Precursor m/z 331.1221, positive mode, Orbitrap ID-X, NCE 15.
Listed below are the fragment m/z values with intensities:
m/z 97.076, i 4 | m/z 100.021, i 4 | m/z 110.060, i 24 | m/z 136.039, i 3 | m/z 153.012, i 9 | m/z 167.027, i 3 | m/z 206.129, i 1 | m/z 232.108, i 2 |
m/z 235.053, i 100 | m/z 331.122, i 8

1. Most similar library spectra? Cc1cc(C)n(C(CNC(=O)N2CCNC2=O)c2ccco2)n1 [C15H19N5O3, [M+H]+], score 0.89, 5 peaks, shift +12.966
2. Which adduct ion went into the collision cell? [M+H]+
3. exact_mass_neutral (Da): 330.1150
4. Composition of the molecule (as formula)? C16H18N4O2S
5. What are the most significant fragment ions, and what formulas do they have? 235.053 C11H11N2O2S+; 153.012 C6H5N2OS+; 110.060 C6H8NO+; 100.021 C4H6NS+; 97.076 C5H9N2+
6. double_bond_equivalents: 10
7. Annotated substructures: urea; furan; thiophene; pyrazole
8. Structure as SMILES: c1c(C)nn(C(CNC(=O)Nc2cccs2)c2ccco2)c1C
